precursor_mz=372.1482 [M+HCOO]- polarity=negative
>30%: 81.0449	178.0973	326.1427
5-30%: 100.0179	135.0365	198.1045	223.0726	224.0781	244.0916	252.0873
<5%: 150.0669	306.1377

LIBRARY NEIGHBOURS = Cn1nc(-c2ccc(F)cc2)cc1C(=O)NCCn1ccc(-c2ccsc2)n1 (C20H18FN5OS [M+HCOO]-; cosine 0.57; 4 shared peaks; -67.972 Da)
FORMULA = C17H18FN5O
PRECURSOR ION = C18H19FN5O3-
FRAGMENTS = 326.1427 C17H17FN5O-; 178.0973 C9H12N3O-; 135.0365 C7H4FN2-; 100.0179 C7H2N-; 81.0449 C4H5N2-
NEUTRAL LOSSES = CH2O2 (formic acid from the adduct) to 326.1427
SMILES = Cn1cc(C(=O)NC2CCN(c3ccc(C#N)cc3F)CC2)cn1
INSTRUMENT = Bruker timsTOF Pro 2
COLLISION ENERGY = 40 eV
CCS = 201.7
